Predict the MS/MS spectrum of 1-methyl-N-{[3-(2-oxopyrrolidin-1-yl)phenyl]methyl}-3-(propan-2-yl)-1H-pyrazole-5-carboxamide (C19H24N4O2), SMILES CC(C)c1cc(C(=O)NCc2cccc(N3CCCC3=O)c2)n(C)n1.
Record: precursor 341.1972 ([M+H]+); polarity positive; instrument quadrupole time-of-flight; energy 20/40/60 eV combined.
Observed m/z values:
91.055 [6] 118.066 [9] 119.073 [5] 125.108 [5] 129.070 [4] 130.066 [6] 131.073 [5] 146.097 [18] 151.087 [20] 174.092 [100] 341.198 [67]
CCS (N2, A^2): 175.8
